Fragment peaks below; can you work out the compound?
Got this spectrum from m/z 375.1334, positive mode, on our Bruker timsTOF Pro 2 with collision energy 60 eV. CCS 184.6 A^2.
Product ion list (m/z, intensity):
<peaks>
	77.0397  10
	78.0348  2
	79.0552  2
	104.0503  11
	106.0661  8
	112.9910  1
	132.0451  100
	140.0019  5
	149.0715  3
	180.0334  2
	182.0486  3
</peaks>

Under [M+H]+, neutral M equals 375.1334 - 1.0073 = 374.1261 Da.
Formula: C17H19ClN6O2, +0.9 ppm, RDBE 11 (one of 117 candidates at 10 ppm).
Observed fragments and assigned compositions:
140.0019 C5H3ClN3+, loss of C12H17N3O2
132.0451 C8H6NO+, loss of C9H14ClN5O
106.0661 C7H8N+, loss of C10H12ClN5O2
104.0503 C7H6N+, loss of C10H14ClN5O2
77.0397 C6H5+, loss of C11H15ClN6O2; phenyl
Give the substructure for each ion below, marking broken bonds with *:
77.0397 *c1cccc(*)c1
The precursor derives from N-{[3-(carbamoylamino)phenyl]methyl}-5-chloro-2-(pyrrolidin-1-yl)pyrimidine-4-carboxamide (C17H19ClN6O2), SMILES NC(=O)Nc1cccc(CNC(=O)c2nc(N3CCCC3)ncc2Cl)c1.
